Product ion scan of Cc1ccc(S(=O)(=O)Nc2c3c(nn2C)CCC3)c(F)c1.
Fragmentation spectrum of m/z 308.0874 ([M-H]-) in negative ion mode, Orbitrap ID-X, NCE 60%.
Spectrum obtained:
picco 63.962: 25 "O2S-"
picco 89.039: 15 "C7H5-"
picco 109.046: 100 "C7H6F-"
picco 125.040: 3
picco 136.088: 10 "C7H10N3-"
picco 173.007: 2 "C7H6FO2S-"
picco 181.064: 3
picco 235.054: 2
picco 245.038: 4 "C12H9N2O2S-"
